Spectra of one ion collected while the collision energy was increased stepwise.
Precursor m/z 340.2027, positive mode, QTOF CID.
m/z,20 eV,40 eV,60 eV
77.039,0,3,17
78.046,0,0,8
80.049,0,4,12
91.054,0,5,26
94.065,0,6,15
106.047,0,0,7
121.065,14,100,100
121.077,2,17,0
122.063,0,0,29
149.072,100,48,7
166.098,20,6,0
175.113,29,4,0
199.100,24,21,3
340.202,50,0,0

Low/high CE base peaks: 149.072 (C8H9N2O+) / 121.065 (C8H9O+).
1. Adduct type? [M+H]+
2. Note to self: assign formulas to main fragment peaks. 199.100 C13H13NO+; 175.113 C12H15O+; 166.098 C8H12N3O+; 149.072 C8H9N2O+; 121.077 C7H9N2+; 121.065 C8H9O+; 94.065 C6H8N+; 91.054 C7H7+
3. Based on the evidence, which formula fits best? C20H25N3O2
4. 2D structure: COc1ccc(C2(CNC(=O)c3cn(C)nc3C3CC3)CCC2)cc1
5. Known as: 3-cyclopropyl-N-{[1-(4-methoxyphenyl)cyclobutyl]methyl}-1-methyl-1H-pyrazole-4-carboxamide
